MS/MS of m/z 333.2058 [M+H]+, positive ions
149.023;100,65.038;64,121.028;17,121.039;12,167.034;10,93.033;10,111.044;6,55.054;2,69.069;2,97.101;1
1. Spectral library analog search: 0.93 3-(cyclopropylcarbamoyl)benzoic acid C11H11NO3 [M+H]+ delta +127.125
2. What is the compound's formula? C20H28O4
3. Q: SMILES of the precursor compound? CCCCC1CCC(C(C)OC(=O)c2ccccc2C(=O)O)CC1
4. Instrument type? Orbitrap ID-X, MSn scans merged into one pseudo-MS2
5. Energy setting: NCE 20/30/40/60 merged
